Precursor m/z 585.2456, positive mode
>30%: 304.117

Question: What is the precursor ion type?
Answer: [2M+Na]+
Question: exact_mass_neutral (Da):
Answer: 281.1277
Question: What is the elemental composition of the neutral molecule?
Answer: C15H15N5O
Question: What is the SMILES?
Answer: OC1CCN(c2cc(-c3ccccc3)nc3ncnn23)C1
Question: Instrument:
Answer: Bruker timsTOF Pro 2
Question: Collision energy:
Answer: 40 eV
Question: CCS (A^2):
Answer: 234.5
